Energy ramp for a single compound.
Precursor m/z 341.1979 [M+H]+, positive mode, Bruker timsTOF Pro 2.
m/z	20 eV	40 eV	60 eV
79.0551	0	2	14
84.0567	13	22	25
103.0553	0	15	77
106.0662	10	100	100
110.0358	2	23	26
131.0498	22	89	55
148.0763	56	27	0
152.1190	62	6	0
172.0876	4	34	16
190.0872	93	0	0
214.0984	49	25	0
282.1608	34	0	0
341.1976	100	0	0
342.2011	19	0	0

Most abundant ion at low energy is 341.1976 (C19H25N4O2+); at high energy it is 106.0662 (C7H8N+).
fragments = 282.1608 C17H20N3O+, 214.0984 C12H12N3O+, 190.0872 C11H12NO2+, 172.0876 C10H10N3+, 152.1190 C8H14N3+, 148.0763 C9H10NO+, 131.0498 C9H7O+, 110.0358 C4H4N3O+
formula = C19H24N4O2
smiles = C(CC(=O)Nc1ccnn1C1CCCC1)(NC(C)=O)c1ccccc1
name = N-(1-cyclopentyl-1H-pyrazol-5-yl)-3-acetamido-3-phenylpropanamide
